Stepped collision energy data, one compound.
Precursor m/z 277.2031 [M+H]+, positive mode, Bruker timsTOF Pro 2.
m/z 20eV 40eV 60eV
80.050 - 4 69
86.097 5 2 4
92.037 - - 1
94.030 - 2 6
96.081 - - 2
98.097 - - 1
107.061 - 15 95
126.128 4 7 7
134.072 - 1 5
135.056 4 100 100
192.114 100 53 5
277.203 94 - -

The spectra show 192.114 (C10H14N3O+) as the strongest signal at low energy, with 135.056 (C7H7N2O+) taking its place at high energy.
Fragments	192.114 C10H14N3O+; 135.056 C7H7N2O+; 107.061 C6H7N2+; 80.050 C5H6N+
Formula	C15H24N4O
Smiles	Cc1ncc(C(=O)NC(C)CN2CCCCC2)c(C)n1
